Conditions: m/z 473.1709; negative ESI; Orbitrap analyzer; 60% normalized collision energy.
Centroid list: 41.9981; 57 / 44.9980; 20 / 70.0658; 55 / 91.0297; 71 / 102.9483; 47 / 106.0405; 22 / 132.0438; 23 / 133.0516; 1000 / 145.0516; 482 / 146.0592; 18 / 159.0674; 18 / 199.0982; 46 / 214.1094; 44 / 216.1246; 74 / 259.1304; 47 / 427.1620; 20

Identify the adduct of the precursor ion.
[M+HCOO]-
Formula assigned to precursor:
C22H26ClN6O4-
The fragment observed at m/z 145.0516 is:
C7H5N4-
Formula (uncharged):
C21H25ClN6O2
What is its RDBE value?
12
Chemical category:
Amino acids, peptides, and analogues
Structure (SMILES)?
N1(c2ncnc3[nH]ccc23)CCC(N)(C(=O)NC(CCO)c2ccc(Cl)cc2)CC1
Name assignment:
capivasertib
